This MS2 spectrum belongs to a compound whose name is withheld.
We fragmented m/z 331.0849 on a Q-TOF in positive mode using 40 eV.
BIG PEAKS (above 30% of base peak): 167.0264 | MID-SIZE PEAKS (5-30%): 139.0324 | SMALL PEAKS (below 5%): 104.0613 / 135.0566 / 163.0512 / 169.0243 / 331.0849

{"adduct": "[M+H]+", "formula": "C17H15ClN2O3", "smiles": "Cc1cc(Cl)c(C(=O)Nc2ccc3c(c2)OCC(=O)N3)cc1C", "name": "2-chloro-4,5-dimethyl-N-(3-oxo-3,4-dihydro-2H-1,4-benzoxazin-7-yl)benzamide"}
